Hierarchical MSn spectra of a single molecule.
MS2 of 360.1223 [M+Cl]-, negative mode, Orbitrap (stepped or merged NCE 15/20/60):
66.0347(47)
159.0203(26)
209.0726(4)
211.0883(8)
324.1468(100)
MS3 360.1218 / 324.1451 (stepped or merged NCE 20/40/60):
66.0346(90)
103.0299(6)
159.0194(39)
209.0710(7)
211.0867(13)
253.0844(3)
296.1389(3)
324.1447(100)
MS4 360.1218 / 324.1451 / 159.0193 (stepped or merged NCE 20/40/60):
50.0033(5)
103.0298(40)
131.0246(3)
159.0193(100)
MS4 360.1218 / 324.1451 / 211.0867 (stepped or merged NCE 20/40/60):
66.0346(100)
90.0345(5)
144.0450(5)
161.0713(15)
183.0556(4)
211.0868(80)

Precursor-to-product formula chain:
C17H19ClN5O2-, minus ClH gives C17H18N5O2-
Question: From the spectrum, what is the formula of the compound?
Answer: C17H19N5O2
Question: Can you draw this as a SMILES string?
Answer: CC(C)n1nnc2ccc(NC(=O)CCn3cccc3)cc2c1=O
